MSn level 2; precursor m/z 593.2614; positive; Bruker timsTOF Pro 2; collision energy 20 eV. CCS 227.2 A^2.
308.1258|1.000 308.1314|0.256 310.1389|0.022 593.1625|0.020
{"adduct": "[2M+Na]+", "formula": "C17H19NO3", "precursor_ion": "C34H38N2NaO6+", "fragments": "308.1258 C17H19NNaO3+", "rdbe": "9"}
